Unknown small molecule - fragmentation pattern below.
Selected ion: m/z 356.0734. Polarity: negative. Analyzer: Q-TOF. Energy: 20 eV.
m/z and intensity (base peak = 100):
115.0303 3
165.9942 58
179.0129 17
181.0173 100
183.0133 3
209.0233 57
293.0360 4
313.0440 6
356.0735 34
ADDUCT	[M-H]-
NEUTRAL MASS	357.0804
PRECURSOR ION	C14H13ClF2N5O2-
FRAGMENTS	209.0233 C8H6ClN4O-, 179.0129 C7H4ClN4-
FORMULA	C14H14ClF2N5O2
RDBE	9
GROUPS	amide, methoxy, benzene ring, aryl chloride
SMILES	COc1cc(-n2cnnn2)c(Cl)cc1C(=O)NC1CCCC1(F)F
